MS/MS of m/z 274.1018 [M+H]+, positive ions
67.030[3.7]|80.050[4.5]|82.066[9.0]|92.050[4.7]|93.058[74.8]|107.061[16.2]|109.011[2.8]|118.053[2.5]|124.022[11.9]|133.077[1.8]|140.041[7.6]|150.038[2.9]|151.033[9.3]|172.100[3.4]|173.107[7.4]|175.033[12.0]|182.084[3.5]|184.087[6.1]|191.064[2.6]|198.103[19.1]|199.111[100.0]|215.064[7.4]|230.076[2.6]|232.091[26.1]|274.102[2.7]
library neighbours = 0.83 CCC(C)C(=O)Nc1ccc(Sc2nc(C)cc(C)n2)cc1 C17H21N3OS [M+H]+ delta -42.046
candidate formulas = C12H20NO2PS (-2.6 ppm), C8H14F3N3O4 (+3.2 ppm), C14H15N3OS (+3.4 ppm), C13H17ClFNO2 (+4.9 ppm), C16H13F2NO (-7.3 ppm); 28 CHNOPSFCl formulas within 10 ppm
formula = C14H15N3OS
fragments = 232.091 C12H14N3S+, 107.061 C6H7N2+, 93.058 C6H7N+
neutral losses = C2H2O (ketene) to 232.091
smiles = CC(=O)Nc1ccc(Sc2nc(C)cc(C)n2)cc1
instrument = Bruker timsTOF Pro 2
collision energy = 40 eV
